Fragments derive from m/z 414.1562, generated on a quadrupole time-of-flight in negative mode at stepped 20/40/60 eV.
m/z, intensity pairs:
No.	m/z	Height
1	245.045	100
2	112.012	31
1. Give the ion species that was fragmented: [M-H]-
2. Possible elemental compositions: C20H27F2NO4S (+1.4 ppm), C12H27Cl2F4N7 (-1.5 ppm), C17H32Cl2FN3OS (+1.8 ppm), C23H26FNO3S (+4.2 ppm); 125 CHNOPSFCl formulas within 10 ppm
3. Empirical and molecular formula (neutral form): C20H27F2NO4S
4. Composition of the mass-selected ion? C20H26F2NO4S-
5. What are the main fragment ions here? 245.045 C11H11F2O2S-, 112.012 C6H2F2-
6. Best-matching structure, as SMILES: CC1(C)CC(NC(=O)c2c(F)ccc(S(=O)(=O)C3CCCC3)c2F)C(C)(C)O1
